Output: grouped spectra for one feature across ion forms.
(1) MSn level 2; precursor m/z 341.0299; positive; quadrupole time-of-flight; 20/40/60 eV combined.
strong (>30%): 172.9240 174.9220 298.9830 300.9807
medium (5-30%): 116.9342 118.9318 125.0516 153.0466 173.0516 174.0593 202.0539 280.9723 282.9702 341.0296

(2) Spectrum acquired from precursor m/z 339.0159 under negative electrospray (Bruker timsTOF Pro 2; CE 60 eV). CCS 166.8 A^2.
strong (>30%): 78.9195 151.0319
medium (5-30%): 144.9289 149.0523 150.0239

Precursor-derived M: 340.0226 from 341.0299 as [M+H]+, 340.0232 from 339.0159 as [M-H]-.
Q: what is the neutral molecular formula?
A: C14H14BrFN2O2
Q: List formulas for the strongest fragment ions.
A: from the [M+H]+ precursor, 298.9830 C11H9BrFN2O2+; 280.9723 C11H7BrFN2O+; 174.0593 C10H7FN2+; 172.9240 C5H2BrO2+; 116.9342 C3H2Br+
Q: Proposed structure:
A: CC(C)Nc1cc(F)ccc1NC(=O)c1occc1Br
